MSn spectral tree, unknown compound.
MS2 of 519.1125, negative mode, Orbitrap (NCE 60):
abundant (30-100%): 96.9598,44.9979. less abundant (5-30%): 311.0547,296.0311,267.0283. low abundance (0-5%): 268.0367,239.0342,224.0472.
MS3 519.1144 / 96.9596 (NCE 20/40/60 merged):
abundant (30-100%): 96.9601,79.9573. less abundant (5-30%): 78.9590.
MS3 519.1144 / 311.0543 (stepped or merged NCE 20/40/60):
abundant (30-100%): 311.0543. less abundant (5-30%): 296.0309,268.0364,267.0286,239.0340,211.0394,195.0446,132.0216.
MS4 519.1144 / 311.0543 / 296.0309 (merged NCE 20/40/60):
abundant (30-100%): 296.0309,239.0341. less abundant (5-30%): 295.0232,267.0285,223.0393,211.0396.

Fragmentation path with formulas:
C24H23O13-, minus C7H12O7 gives C17H11O6-, minus CH3 gives C16H8O6-
adduct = [M+HCOO]-
formula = C23H22O11
class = Isoflavonoid O-glycosides
smiles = COc1c2c(cc3occ(-c4ccc(OC5OC(CO)C(O)C(O)C5O)cc4)c(=O)c13)OCO2
name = 5-Methoxy-4'-(beta-D-glucopyranosyloxy)-6,7-(methylenedioxy)isoflavone
